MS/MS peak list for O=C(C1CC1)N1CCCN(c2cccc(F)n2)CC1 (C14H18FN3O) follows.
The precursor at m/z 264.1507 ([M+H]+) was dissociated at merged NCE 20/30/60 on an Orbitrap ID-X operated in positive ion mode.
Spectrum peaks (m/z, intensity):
#mass/charge	INTENSITY
41.0386	8
58.0651	20
69.0334	53
125.0510	30
126.0913	9
139.0667	12
153.0823	15
194.1088	2
196.1244	100
264.1506	70
